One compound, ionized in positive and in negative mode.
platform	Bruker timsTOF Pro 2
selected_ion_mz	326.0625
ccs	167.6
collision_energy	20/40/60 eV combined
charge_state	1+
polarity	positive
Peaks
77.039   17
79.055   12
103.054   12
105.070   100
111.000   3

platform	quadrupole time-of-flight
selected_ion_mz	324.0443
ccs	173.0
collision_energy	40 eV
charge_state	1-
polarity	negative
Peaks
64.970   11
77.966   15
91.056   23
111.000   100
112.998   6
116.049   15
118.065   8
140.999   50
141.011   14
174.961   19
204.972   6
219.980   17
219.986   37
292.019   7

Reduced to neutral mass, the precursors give 325.0552 from 326.0625 as [M+H]+, 325.0516 from 324.0443 as [M-H]-.
formula	C15H16ClNO3S
fragments	from the [M+H]+ precursor, 111.000 C6H4Cl+; 105.070 C8H9+; 103.054 C8H7+; 79.055 C6H7+; 77.039 C6H5+
smiles	COc1ccc(Cl)cc1S(=O)(=O)NCCc1ccccc1
